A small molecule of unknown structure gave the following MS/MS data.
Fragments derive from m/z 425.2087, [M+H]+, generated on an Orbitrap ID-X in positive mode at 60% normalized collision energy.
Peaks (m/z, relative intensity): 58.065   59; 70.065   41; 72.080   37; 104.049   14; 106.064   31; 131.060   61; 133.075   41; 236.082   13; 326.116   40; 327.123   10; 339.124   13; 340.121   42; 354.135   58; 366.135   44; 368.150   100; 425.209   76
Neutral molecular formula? C25H24N6O. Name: meta-Hoechst. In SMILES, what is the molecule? c1ccc(O)cc1-c1nc2ccc(-c3nc4ccc(N5CCN(C)CC5)cc4[nH]3)cc2[nH]1.
